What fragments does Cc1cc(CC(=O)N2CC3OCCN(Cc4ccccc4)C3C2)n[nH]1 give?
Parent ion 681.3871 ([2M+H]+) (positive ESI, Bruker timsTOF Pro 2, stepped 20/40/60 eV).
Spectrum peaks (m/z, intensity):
abundant: 341.1960. less abundant: 219.1477. low abundance: 123.0547 129.1029 190.0997.
